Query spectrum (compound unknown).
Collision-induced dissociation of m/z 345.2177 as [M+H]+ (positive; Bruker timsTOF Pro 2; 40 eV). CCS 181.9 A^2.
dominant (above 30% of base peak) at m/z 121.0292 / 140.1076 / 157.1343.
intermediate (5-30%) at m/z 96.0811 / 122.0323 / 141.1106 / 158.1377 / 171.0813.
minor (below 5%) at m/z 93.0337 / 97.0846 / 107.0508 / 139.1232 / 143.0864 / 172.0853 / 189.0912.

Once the [M+H]+ adduct is accounted for, M = 345.2177 - 1.0073 = 344.2104 Da.
10 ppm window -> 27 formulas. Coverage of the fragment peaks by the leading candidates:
C13H28N8OS -0.7 ppm, 87%
C20H28N2O3 +1.3 ppm, 91%
C15H29ClN6O +3.7 ppm, 86%
C14H29N6O2P +4.2 ppm, 87%
Highest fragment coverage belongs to C20H28N2O3, which deviates by +1.3 ppm and has RDBE 8.
Explained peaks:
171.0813 C12H11O+, loss of C8H18N2O2
157.1343 C8H17N2O+, loss of C12H12O2
140.1076 C8H14NO+, loss of C12H15NO2
121.0292 C7H5O2+, loss of C13H24N2O
96.0811 C6H10N+, loss of C14H19NO3
93.0337 C6H5O+, loss of C14H24N2O2
The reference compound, c1(OC2CCCC2)ccccc1C(=O)N1CCCC(CCC(N)=O)C1, has the formula C20H28N2O3.
